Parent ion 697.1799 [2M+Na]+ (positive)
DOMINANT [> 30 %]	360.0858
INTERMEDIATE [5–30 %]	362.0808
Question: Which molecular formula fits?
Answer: C14H18F3NO3S
Question: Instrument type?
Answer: Bruker timsTOF Pro 2
Question: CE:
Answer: stepped 20/40/60 eV
Question: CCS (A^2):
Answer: 246.8
